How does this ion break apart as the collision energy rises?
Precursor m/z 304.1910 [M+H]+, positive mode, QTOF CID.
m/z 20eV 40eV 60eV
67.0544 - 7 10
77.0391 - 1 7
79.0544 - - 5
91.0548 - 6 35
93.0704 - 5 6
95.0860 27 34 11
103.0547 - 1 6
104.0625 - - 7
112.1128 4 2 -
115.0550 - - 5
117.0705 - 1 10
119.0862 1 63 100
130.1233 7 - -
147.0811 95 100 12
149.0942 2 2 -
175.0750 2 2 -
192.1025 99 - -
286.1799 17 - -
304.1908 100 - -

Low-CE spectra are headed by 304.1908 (C18H26NO3+); high-CE spectra are headed by 119.0862 (C9H11+).
Fragments: 286.1799 C18H24NO2+; 192.1025 C11H14NO2+; 147.0811 C10H11O+; 119.0862 C9H11+; 95.0860 C7H11+; 91.0548 C7H7+
Formula: C18H25NO3
Smiles: Cc1cc2c(cc1C)OC(C(=O)NC1CCC(CO)CC1)C2
